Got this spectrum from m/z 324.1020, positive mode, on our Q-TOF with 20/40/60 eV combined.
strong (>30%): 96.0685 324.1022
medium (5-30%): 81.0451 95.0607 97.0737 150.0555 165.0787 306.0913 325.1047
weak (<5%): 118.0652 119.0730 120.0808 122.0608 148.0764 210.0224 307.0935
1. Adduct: [M+H]+
2. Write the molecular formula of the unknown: C14H17N3O4S
3. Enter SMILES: CCc1ccc(C(=O)O)cc1NS(=O)(=O)c1cnc(C)n1C
